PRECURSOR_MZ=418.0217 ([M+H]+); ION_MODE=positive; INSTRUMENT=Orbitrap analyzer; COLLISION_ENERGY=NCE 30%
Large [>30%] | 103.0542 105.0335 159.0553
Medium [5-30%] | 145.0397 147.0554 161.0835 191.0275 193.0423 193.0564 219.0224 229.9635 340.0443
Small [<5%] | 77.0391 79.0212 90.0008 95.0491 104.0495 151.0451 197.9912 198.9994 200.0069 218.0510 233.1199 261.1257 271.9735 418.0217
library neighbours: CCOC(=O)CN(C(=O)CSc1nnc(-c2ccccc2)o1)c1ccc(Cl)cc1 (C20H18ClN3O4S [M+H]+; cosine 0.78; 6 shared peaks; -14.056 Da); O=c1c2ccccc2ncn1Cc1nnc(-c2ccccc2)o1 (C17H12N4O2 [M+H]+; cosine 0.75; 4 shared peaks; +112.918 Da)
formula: C18H16BrN3O2S
precursor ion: C18H17BrN3O2S+
fragments: 219.0224 C10H7N2O2S+; 193.0423 C9H9N2OS+; 191.0275 C9H7N2OS+; 161.0835 C10H11NO+; 103.0542 C8H7+
rdbe: 12
smiles: Cc1cc(Br)cc(C)c1NC(=O)Cn1nc(-c2ccccc2)oc1=S
